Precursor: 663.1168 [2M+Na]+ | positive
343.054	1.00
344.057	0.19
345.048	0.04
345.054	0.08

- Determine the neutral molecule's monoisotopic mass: 320.0653
- Formula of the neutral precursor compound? C15H16N2O2S2
- MS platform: Bruker timsTOF Pro 2
- CE: 20 eV
